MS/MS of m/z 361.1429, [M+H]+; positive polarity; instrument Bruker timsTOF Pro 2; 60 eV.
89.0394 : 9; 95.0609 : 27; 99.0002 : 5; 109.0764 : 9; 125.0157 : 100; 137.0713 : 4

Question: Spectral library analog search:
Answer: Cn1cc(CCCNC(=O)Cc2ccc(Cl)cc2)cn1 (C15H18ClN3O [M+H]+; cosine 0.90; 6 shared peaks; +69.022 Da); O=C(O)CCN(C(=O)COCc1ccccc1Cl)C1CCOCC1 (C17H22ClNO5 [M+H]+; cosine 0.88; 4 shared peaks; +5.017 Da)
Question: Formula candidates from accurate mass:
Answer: C14H30FO3PS2 (-0.5 ppm), C18H21ClN4O2 (+0.9 ppm), C15H30ClFO2S2 (-1.0 ppm), C11H15F3N10O (-7.3 ppm); 91 CHNOPSFCl formulas within 10 ppm
Question: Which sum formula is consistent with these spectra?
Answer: C18H21ClN4O2
Question: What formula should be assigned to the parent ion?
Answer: C18H22ClN4O2+
Question: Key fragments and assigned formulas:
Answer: 137.0713 C7H9N2O+, 125.0157 C7H6Cl+, 109.0764 C6H9N2+, 95.0609 C5H7N2+, 89.0394 C7H5+
Question: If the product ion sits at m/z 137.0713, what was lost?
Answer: C11H13ClN2O
Question: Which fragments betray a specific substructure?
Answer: 125.0157 = chlorobenzyl
Question: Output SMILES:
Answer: Cn1cncc1CCC(=O)N1CCN(Cc2ccc(Cl)cc2)C(=O)C1
